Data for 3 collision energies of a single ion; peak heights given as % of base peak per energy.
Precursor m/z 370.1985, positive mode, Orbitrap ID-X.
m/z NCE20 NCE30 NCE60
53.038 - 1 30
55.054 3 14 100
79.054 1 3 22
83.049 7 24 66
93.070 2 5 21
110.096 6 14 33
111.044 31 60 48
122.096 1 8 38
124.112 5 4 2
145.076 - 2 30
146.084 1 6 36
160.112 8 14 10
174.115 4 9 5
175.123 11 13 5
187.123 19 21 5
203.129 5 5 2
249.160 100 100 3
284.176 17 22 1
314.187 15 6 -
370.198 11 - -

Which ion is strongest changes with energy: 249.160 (C14H21N2O2+) at the low end, 55.054 (C4H7+) at the high end.
ADDUCT	[M+H]+
FRAGMENTS	249.160 C14H21N2O2+; 187.123 C12H15N2+; 175.123 C11H15N2+; 160.112 C11H14N+; 146.084 C9H10N2+; 145.076 C9H9N2+; 122.096 C8H12N+; 111.044 C6H7O2+
FORMULA	C18H23N7O2
SMILES	O=C(NCC12CCCC1CN(c1ccc3nnnn3n1)C2)C1=CCOCC1
